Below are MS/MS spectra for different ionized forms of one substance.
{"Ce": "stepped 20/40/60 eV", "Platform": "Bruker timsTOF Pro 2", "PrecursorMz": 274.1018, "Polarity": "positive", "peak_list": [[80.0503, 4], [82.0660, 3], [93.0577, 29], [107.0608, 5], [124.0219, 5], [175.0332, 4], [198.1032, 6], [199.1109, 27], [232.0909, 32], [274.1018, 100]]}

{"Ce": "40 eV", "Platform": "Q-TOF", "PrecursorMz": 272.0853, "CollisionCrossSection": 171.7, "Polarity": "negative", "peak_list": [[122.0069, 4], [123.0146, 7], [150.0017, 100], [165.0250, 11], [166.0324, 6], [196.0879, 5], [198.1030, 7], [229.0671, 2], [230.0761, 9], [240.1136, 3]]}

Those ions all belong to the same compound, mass 273.0945 from 274.1018 as [M+H]+, 273.0926 from 272.0853 as [M-H]-.
1. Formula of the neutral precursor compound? C14H15N3OS
2. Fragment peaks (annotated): from the [M-H]- precursor, 230.0761 C12H12N3S-; 166.0324 C8H8NOS-; 165.0250 C8H7NOS-; 150.0017 C7H4NOS-; 123.0146 C6H5NS-
3. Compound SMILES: CC(=O)Nc1ccc(Sc2nc(C)cc(C)n2)cc1
